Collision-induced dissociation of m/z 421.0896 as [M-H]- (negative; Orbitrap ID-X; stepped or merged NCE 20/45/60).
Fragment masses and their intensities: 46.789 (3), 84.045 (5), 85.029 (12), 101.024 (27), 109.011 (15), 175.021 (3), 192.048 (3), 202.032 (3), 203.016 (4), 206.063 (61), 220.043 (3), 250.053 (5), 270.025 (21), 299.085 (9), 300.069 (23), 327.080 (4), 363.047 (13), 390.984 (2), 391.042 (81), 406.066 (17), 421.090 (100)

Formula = C19H22N2O5S2
Smiles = S(=O)(=O)(Nc1ccc(OC)c(OC)c1)c1cc2c(s1)CCN(C(=O)C1CC1)C2
Name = 5-CYCLOPROPANECARBONYL-N-(3,4-DIMETHOXYPHENYL)-4H,5H,6H,7H-THIENO[3,2-C]PYRIDINE-2-SULFONAMIDE
